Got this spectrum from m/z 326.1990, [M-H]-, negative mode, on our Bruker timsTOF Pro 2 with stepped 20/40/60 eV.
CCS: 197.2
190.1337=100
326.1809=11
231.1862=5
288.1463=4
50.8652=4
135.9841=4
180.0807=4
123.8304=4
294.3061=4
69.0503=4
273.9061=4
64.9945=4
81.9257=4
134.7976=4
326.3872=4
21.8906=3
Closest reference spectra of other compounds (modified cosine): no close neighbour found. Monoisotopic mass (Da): 327.2059. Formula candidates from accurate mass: C18H25N5O (+1.1 ppm), C10H29N7O3S (+3.1 ppm), C13H25F4N5 (+5.1 ppm), C12H27F2N5O3 (-5.9 ppm), C18H30FNOS (+9.4 ppm); 19 CHNOPSFCl formulas within 10 ppm. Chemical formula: C18H25N5O. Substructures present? amide, pyrrolidine. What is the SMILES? CC(C)c1n[nH]c(C2CN(C(=O)c3ccn(C)c3)CC2C2CC2)n1.
